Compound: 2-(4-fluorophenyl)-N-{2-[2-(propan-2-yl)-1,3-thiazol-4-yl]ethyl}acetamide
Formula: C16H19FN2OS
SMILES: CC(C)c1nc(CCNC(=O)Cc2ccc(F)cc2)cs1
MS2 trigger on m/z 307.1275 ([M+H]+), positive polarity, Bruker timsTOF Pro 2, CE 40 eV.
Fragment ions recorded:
Strong	109.045 [C7H6F+] / 142.069 [C7H12NS+] / 154.069 [C8H12NS+]
Medium	85.011 / 138.038 [C7H8NS+] / 139.046 [C7H9NS+] / 171.096
